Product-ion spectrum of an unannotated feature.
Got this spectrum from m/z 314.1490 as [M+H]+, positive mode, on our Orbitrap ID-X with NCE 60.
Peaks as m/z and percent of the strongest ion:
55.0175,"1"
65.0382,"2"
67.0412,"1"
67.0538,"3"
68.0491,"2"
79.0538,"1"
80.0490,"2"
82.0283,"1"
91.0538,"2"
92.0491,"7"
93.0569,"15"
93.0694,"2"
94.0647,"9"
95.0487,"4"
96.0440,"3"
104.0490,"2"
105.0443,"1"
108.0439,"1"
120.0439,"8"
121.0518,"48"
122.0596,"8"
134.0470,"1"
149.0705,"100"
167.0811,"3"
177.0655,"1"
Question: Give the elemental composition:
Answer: C17H19N3O3
Question: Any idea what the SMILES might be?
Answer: COc1ccc(NC(=O)Cn2nc(C3CC3)ccc2=O)c(C)c1
